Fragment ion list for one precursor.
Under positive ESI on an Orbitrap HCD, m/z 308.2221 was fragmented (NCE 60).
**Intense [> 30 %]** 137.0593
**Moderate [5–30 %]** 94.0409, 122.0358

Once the [M+H]+ adduct is accounted for, M = 308.2221 - 1.0073 = 307.2148 Da.
Entry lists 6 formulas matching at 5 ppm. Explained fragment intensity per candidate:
C18H29NO3 +0.3 ppm, 100%
C16H31F2NS +1.0 ppm, 0%
C13H30ClN5O +3.0 ppm, 95%
C18H29NO3 explains the most fragment signal, so it is taken as the formula (+0.3 ppm, 5 rings plus double bonds).
MS2 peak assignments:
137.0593 C8H9O2+, loss of C10H21NO
122.0358 C7H6O2+, loss of C11H24NO
94.0409 C6H6O+, loss of C12H24NO2
Substructures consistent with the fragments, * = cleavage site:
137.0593 *Cc1ccc(O)c(OC)c1
122.0358 *c1ccc(O)c(OC)c1
94.0409 *c1ccc(O)c(*)c1
What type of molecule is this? Phenols
Confirmed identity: n-vanillyldecanamide, C18H29NO3, C(CCCCCCC)CC(=O)NCc1ccc(O)c(OC)c1
Caveat: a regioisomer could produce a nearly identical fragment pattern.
